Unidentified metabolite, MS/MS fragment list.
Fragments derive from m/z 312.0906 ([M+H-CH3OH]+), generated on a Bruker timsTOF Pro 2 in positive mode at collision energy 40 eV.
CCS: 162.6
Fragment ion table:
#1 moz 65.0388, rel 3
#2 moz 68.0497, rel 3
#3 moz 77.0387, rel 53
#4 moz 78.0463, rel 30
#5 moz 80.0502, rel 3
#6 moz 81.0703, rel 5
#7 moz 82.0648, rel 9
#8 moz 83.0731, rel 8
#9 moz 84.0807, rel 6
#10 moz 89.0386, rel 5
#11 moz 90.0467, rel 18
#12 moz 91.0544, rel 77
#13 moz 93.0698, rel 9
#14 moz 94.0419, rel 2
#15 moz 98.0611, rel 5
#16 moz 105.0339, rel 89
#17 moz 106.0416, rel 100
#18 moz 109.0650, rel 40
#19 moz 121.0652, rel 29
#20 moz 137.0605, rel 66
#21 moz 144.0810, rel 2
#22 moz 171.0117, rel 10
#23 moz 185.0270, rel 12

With [M+H-CH3OH]+ as the ion type, we get M = 312.0906 + 31.0189 = 343.1095.
Mass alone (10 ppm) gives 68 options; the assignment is C15H21NO6S, error +1.7 ppm, RDBE 6.
Given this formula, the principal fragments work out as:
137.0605 C8H9O2+, loss of C6H9NO3S
109.0650 C7H9O+, loss of C7H9NO4S
106.0416 C7H6O+, loss of C7H12NO4S
105.0339 C7H5O+, loss of C7H13NO4S
91.0544 C7H7+, loss of C7H11NO5S; benzyl/tropylium
78.0463 C6H6+, loss of C8H12NO5S
77.0387 C6H5+, loss of C8H13NO5S; phenyl
Substructures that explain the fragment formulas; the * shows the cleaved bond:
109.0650 *c1ccc(OC)c(*)c1
106.0416 *c1ccc(OC)c(*)c1
105.0339 *c1ccc(OC)c(*)c1
These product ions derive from COCc1ccc(OC)c(S(=O)(=O)N2CCCCC2C(=O)O)c1, molecular formula C15H21NO6S.
